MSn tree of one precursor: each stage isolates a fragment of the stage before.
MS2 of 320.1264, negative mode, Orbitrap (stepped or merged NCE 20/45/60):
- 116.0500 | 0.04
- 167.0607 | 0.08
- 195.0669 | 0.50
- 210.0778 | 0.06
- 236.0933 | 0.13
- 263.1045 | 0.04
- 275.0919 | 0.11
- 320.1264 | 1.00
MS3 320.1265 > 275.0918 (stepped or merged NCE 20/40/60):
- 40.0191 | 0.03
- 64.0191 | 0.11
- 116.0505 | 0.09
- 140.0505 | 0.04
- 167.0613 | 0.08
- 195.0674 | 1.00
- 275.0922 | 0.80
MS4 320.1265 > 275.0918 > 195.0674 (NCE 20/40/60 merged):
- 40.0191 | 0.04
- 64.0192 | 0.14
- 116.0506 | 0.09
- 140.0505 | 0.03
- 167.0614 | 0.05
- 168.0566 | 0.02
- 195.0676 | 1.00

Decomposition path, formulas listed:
C16H14N7O- -(C2H5O)-> C14H9N7- -(C3H2N3)-> C11H7N4-
Adduct	[M-H]-
Formula	C16H15N7O
Smiles	C(O)Cn1cc(Nc2ccc3nnc(-c4ccccc4)n3n2)cn1
